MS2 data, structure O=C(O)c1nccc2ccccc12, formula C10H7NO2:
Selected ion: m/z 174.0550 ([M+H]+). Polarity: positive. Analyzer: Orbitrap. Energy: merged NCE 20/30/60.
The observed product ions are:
```
picco 77.038: 2 <C6H5+>
picco 91.054: 5
picco 95.049: 9
picco 101.038: 4
picco 119.049: 8
picco 128.049: 61 <C9H6N+>
picco 146.060: 100 <C9H8NO+>
picco 174.055: 37 <C10H8NO2+>
```
